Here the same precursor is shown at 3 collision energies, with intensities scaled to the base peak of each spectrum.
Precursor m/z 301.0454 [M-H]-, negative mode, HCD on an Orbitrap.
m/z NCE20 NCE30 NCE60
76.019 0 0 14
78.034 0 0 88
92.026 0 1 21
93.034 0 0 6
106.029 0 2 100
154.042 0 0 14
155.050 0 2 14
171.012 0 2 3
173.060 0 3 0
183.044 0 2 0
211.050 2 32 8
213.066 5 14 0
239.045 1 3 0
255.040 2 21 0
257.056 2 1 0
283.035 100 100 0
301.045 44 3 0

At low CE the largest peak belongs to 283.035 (C14H7N2O5-); by high CE, 106.029 (C6H4NO-) is largest.
Q: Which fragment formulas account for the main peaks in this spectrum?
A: 283.035 C14H7N2O5-, 255.040 C13H7N2O4-, 213.066 C12H9N2O2-, 211.050 C12H7N2O2-, 106.029 C6H4NO-, 92.026 C6H4O-
Q: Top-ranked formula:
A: C14H10N2O6
Q: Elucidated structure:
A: O=C(O)c1cc(N=Nc2ccc(O)c(C(=O)O)c2)ccc1O
Q: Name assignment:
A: Olsalazine
